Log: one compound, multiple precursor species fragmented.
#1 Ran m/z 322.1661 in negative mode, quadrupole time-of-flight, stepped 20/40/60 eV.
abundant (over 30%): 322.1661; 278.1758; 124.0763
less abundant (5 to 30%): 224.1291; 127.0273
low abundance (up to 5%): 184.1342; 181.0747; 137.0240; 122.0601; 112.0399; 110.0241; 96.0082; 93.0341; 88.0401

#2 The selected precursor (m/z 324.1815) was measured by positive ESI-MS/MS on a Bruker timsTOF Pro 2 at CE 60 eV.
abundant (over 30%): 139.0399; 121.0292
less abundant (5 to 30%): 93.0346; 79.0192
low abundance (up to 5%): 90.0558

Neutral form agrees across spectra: 323.1734 from 322.1661 as [M-H]-, 323.1742 from 324.1815 as [M+H]+.
Give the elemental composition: C17H25NO5
Formula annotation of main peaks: from the [M-H]- precursor, 278.1758 C16H24NO3-, 224.1291 C12H18NO3-, 184.1342 C10H18NO2-, 124.0763 C7H10NO-
Which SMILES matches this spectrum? Cc1oc(CN(C)C(=O)COC2CCCC(C)C2)cc1C(=O)O
What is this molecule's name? 2-methyl-5-({N-methyl-2-[(3-methylcyclohexyl)oxy]acetamido}methyl)furan-3-carboxylic acid
